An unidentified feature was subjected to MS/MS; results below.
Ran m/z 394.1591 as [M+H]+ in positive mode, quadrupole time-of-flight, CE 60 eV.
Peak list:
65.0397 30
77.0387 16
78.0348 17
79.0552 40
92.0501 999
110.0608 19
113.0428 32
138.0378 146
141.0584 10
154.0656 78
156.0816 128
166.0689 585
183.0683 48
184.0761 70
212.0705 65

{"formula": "C22H23N3O2S", "smiles": "c1(COc2ccc(C(=O)NCCc3nc4c(s3)CCCC4)cc2)ccccn1"}
